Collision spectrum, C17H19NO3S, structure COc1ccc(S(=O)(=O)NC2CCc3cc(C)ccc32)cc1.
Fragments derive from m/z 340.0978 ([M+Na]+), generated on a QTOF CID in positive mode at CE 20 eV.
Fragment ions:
131.086:10[C10H11+] 205.097:3 210.020:100[C7H9NNaO3S+] 212.019:7 340.098:79[C17H19NNaO3S+]
Ion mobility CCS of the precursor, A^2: 177.2
